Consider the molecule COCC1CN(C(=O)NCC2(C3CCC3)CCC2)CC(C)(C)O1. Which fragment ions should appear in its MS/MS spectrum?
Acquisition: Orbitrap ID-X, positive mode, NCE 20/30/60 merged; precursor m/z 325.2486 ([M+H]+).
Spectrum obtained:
                m/z  relative abundance                 Ion
            42.0337                0.03              C2H4N+
            45.0333                0.07              C2H5O+
            55.0540                0.08               C4H7+
            56.0493                0.06              C3H6N+
            57.0697                0.11               C4H9+
            67.0539                0.05               C5H7+
            71.0488                0.03              C4H7O+
            81.0695                0.06               C6H9+
            82.0649                0.03              C5H8N+
            84.0805                0.28             C5H10N+
            86.0961                0.16             C5H12N+
            88.0755                0.07            C4H10NO+
            91.0539                0.04               C7H7+
           110.0962                0.05             C7H12N+
           128.1068                0.08            C7H14NO+
           136.0505                0.05
           160.1332                1.00           C8H18NO2+
           188.0819                0.03
           190.1592                0.06
           325.2489                0.19         C18H33N2O3+
